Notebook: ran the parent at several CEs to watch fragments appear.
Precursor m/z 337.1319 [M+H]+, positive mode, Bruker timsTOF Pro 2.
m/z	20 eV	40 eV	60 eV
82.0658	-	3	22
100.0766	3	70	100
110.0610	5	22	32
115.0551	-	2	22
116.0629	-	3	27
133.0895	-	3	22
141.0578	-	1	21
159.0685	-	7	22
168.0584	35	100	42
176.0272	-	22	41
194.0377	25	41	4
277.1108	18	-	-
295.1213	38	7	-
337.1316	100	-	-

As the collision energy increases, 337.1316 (C17H22ClN2O3+) gives way to 100.0766 (C5H10NO+) as the dominant ion.
FRAGMENTS: 295.1213 C15H20ClN2O2+, 277.1108 C15H18ClN2O+, 194.0377 C10H9ClNO+, 176.0272 C10H7ClN+, 168.0584 C9H11ClN+, 141.0578 C10H7N+, 133.0895 C9H11N+, 116.0629 C9H8+
FORMULA: C17H21ClN2O3
SMILES: CC(=O)N1CCCC(O)(C(=O)N2CCc3cc(Cl)ccc3C2)C1
